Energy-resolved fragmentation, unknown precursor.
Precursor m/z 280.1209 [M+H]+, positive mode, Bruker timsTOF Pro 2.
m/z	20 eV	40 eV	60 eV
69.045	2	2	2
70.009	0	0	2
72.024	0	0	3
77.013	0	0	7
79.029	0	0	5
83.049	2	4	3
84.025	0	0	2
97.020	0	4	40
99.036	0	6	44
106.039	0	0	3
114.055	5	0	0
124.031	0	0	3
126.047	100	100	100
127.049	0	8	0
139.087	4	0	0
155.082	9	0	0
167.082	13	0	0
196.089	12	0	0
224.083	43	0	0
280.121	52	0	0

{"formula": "C12H14FN5O2", "smiles": "O1CCC(CNc2ncc(F)cn2)C1c1nc(C)no1"}
